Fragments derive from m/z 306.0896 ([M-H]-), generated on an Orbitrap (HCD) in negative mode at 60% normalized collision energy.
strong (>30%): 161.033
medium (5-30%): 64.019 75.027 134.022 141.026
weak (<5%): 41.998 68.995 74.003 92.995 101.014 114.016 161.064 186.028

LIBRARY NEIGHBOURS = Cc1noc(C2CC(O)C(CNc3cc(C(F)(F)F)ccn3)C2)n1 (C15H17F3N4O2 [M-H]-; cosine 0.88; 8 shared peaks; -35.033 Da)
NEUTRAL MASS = 307.0966
FORMULA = C12H16F3N3OS
DIAGNOSTIC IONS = 41.998 = cyanate
RDBE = 5
SMILES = CC(C)SCCNC(=O)Nc1cc(C(F)(F)F)ccn1
NAME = 3-[2-(propan-2-ylsulfanyl)ethyl]-1-[4-(trifluoromethyl)pyridin-2-yl]urea
